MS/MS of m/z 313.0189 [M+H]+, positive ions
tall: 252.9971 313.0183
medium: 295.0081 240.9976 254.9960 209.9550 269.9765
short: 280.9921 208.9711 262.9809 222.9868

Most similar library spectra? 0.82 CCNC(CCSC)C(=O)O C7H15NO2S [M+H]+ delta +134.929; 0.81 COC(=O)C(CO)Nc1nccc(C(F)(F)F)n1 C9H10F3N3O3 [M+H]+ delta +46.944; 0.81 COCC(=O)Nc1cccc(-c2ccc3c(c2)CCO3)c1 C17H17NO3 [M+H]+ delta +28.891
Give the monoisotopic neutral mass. 312.0110
Based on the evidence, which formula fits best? C12H13BrN2O3
Which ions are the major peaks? 295.0081 C12H12BrN2O2+; 269.9765 C10H9BrNO3+; 252.9971 C10H10BrN2O+; 240.9976 C9H10BrN2O+; 209.9550 C8H5BrNO+
Precursor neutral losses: H2O (water) to 295.0081
Structure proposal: COCC(=O)Nc1cc(Br)ccc1C1=NCCO1
MS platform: Bruker timsTOF Pro 2
Collision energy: 20 eV
CCS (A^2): 161.1
